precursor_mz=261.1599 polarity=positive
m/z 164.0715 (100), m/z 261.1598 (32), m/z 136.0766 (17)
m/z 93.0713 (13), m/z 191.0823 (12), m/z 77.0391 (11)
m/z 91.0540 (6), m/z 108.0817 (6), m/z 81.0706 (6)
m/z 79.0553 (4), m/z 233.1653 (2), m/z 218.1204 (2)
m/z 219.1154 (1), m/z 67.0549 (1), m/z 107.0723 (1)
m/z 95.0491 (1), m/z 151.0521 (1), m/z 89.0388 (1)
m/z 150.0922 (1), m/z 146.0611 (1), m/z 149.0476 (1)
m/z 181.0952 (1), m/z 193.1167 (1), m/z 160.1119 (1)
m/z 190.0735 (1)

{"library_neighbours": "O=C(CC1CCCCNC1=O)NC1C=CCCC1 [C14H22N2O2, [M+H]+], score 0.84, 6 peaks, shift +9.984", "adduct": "[M+H-CH3OH]+", "neutral_mass": "292.1787", "candidate_formulas": "C16H24N2O3 (+0.5 ppm), C9H24N8OS (-1.8 ppm), C11H25ClN6O (+3.4 ppm); 14 CHNOPSFCl formulas within 10 ppm", "formula": "C16H24N2O3", "groups": "amide, methoxy, pyridine", "smiles": "COC(C)(CNC(=O)c1cc(O)nc(C(C)C)c1)C1CC1", "instrument": "Bruker timsTOF Pro 2", "collision_energy": "20/40/60 eV combined", "ccs": "168.7"}
